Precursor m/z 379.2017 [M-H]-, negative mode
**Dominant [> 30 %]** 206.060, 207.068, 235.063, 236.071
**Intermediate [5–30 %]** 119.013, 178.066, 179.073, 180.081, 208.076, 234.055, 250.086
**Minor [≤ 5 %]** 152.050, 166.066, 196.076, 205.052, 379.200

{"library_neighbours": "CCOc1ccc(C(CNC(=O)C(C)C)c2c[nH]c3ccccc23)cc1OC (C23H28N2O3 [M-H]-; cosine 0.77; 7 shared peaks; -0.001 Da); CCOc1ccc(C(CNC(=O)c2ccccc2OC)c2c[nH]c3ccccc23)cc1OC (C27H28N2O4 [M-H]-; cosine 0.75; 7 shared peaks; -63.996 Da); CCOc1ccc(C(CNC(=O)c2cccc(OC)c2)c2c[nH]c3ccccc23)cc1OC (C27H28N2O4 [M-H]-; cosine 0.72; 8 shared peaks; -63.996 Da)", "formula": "C23H28N2O3", "smiles": "CCCC(=O)NCC(c1ccc(OCC)c(OC)c1)c1c[nH]c2ccccc12", "instrument": "Orbitrap ID-X, MSn scans merged into one pseudo-MS2", "collision_energy": "stepped or merged NCE 20/40/45/60"}
